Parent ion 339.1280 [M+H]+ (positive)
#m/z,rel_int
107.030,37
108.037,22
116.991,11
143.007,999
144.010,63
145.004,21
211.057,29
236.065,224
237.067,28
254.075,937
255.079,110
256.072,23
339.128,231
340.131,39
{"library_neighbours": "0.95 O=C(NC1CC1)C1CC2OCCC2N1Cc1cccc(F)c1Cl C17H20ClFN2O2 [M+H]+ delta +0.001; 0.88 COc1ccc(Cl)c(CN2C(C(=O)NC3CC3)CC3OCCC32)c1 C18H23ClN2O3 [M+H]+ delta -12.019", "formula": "C17H20ClFN2O2", "fragments": "254.075 C13H14ClFNO+, 236.065 C13H12ClFN+, 143.007 C7H5ClF+, 107.030 C7H4F+", "groups": "amide, tertiary amine, benzene ring, pyrrolidine, aryl fluoride, aryl chloride", "smiles": "O=C(NC1CC1)C1CC2OCCC2N1Cc1cc(F)ccc1Cl", "instrument": "Bruker timsTOF Pro 2", "collision_energy": "20/40/60 eV combined", "ccs": "171.8"}
